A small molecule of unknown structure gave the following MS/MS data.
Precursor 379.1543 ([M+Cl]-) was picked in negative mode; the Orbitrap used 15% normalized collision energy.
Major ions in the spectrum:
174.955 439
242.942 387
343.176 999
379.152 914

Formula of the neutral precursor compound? C18H24N4O3. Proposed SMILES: CCc1noc2nc(C)n(CC(=O)NCCC3=CCCCC3)c(=O)c12.
